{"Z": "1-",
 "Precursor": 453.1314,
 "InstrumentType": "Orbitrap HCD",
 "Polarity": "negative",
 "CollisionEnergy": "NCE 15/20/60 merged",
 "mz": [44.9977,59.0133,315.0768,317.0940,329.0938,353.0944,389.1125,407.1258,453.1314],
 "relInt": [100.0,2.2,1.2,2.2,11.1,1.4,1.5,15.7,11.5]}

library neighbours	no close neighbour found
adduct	[M+HCOO]-
candidate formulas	C10H23F3N8O2S2 (-1.4 ppm), C21H25ClO6 (-1.9 ppm), C18H16F4N6O (+2.5 ppm), C12H26F2N4O5S2 (+4.7 ppm); 98 CHNOPSFCl formulas within 5 ppm
formula	C21H25ClO6
fragments	407.1258 C21H24ClO6-, 329.0938 C19H18ClO3-
name	Dapagliflozin
smiles	CCOc1ccc(Cc2cc(C3OC(CO)C(O)C(O)C3O)ccc2Cl)cc1
